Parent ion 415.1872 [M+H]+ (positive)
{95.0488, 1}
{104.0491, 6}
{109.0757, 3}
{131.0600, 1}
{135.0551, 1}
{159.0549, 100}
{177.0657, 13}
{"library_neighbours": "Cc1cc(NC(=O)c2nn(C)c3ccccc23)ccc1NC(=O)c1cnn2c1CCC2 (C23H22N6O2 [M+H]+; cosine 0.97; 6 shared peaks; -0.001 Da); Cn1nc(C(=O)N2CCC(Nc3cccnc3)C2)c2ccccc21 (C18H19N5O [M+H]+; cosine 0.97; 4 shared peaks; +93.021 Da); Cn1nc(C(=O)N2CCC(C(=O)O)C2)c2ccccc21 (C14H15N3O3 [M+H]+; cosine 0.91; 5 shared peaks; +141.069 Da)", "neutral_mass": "414.1804", "candidate_formulas": "C15H23F5N6O2 (-0.8 ppm), C23H22N6O2 (-1.2 ppm), C14H24FN10O2P (-1.5 ppm); 66 CHNOPSFCl formulas within 5 ppm", "formula": "C23H22N6O2", "fragments": "177.0657 C9H9N2O2+, 159.0549 C9H7N2O+, 104.0491 C7H6N+", "smiles": "Cc1cc(NC(=O)c2nn(C)c3ccccc23)ccc1NC(=O)c1cnc2n1CCC2", "instrument": "Orbitrap ID-X", "collision_energy": "60% (normalized)"}
